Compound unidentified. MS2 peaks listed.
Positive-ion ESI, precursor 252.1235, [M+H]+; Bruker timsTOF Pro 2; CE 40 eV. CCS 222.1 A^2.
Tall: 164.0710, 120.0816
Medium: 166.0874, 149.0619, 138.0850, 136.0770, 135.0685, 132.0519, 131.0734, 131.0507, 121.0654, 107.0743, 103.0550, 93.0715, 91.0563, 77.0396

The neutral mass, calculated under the [M+H]+ assumption, is 252.1235 - 1.0073 = 251.1162 Da.
Exam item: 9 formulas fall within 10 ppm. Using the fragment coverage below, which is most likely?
C13H17NO4 +1.9 ppm, 95%
C7H18N5O3P +6.0 ppm, 89%
C11H14FN5O -8.0 ppm, 95%
Tie-break: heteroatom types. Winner C13H17NO4 (+1.9 ppm, RDBE 6); runner-up C11H14FN5O needs more element kinds.
Given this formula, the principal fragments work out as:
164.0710 C9H10NO2+, loss of C4H8O2
136.0770 C8H10NO+, loss of C5H8O3
131.0507 C9H7O+, loss of C4H11NO3
120.0816 C8H10N+, loss of C5H8O4
103.0550 C8H7+, loss of C5H11NO4
Q: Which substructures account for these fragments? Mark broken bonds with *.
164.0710 *Nc1cc(C(=O)O)c(C)cc1C
131.0507 *C(=O)c1cc(*)c(C)cc1C
120.0816 *Nc1cc(*)c(C)cc1C
103.0550 *c1cc(*)c(C)cc1C
Solution: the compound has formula C13H17NO4 and SMILES COCCC(=O)Nc1cc(C(=O)O)c(C)cc1C.
